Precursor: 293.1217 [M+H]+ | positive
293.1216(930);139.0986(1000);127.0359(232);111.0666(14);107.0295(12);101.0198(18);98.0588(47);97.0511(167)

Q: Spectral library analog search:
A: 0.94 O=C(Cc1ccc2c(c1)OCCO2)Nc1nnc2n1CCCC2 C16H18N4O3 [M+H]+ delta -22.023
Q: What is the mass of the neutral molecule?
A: 292.1136
Q: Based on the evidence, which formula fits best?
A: C14H14F2N4O
Q: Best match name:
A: 2-(3,4-difluorophenyl)-N-{5H,6H,7H,8H-[1,2,4]triazolo[4,3-a]pyridin-3-yl}acetamide
Q: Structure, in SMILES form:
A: O=C(Cc1ccc(F)c(F)c1)Nc1nnc2n1CCCC2
Q: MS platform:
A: Bruker timsTOF Pro 2
Q: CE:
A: 20/40/60 eV combined
Q: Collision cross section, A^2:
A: 165.2
